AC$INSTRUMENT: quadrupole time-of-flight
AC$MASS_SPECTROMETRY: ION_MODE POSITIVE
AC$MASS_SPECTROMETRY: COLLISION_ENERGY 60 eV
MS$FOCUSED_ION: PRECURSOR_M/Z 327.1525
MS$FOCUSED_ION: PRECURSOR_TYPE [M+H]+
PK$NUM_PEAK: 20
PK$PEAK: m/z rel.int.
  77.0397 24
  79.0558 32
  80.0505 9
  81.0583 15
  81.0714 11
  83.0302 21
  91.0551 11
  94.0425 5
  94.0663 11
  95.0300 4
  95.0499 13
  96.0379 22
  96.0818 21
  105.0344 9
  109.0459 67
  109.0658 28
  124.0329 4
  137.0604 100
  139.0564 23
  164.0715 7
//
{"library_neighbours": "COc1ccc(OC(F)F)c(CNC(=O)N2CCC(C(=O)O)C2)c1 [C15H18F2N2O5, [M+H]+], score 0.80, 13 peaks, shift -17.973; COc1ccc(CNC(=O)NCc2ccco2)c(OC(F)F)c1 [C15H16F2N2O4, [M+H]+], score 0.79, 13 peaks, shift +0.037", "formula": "C16H20F2N2O3", "groups": "methoxy; urea; benzene ring", "smiles": "C=C1CCN(C(=O)NCc2cc(OC)ccc2OC(F)F)CC1", "name": "N-{[2-(difluoromethoxy)-5-methoxyphenyl]methyl}-4-methylidenepiperidine-1-carboxamide"}
